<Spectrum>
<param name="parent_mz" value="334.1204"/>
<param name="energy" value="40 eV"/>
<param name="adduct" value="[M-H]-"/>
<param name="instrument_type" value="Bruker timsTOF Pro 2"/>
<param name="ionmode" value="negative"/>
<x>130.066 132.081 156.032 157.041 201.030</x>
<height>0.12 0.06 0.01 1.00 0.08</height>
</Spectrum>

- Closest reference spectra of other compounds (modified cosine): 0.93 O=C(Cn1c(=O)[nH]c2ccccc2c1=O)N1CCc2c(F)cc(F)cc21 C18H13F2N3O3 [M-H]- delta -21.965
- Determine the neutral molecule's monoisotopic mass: 335.1270
- Anyone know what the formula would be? C19H17N3O3
- The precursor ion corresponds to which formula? C19H16N3O3-
- Which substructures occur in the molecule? amide, benzene ring, pyrimidine
- SMILES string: Cc1cccc2c1CCN2C(=O)Cn1c(=O)[nH]c2ccccc2c1=O
